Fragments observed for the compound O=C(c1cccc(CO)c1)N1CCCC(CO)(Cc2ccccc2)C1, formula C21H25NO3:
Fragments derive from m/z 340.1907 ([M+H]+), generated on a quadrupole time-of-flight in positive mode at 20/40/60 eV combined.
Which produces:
intense: [135.0447 [C8H7O2+] / 340.1912 [C21H26NO3+] / 89.0387 [C7H5+]]
moderate: [107.0495 [C7H7O+] / 322.1803 [C21H24NO2+]]
faint: [188.1437 [C13H18N+] / 91.0546 [C7H7+] / 77.0386 [C6H5+]]
